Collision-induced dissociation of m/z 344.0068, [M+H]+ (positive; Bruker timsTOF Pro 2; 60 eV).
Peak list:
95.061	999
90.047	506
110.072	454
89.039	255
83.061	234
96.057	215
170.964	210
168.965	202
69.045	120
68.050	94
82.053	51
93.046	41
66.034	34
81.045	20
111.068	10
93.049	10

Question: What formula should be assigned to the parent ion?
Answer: C12H15BrN3O2S+
Question: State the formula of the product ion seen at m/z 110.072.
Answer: C5H8N3+
Question: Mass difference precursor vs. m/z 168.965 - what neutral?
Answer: C5H9N3O2S
Question: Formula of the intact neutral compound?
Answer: C12H14BrN3O2S
Question: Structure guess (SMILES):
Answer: c1nn(C)cc1CNS(=O)(=O)c1cc(C)ccc1Br
